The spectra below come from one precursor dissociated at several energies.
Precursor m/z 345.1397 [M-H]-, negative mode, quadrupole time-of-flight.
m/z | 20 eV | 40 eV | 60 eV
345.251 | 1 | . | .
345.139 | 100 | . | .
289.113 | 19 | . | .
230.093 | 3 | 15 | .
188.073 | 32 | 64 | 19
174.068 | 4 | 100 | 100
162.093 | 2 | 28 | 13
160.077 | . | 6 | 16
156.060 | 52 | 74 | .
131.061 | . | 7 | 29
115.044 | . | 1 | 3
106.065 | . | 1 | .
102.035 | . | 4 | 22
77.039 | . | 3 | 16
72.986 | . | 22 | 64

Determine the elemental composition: C17H22N4O2S
In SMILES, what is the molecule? CCC(=O)NC(C(=O)Nc1nnc(CC(C)C)s1)c1ccccc1
